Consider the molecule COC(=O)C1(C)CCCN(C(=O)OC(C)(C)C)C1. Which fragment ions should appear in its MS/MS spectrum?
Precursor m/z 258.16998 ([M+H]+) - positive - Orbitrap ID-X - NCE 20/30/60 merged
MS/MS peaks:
202.10721:65[C9H16NO4+] 184.09667:7[C9H14NO3+] 156.10175:100[C8H14NO2+] 142.08628:10[C7H12NO2+] 124.07604:7[C7H10NO+] 112.11232:5[C7H14N+] 98.09666:14[C6H12N+] 97.08889:6[C6H11N+] 96.08105:5[C6H10N+] 84.08093:9[C5H10N+] 70.06523:7[C4H8N+]
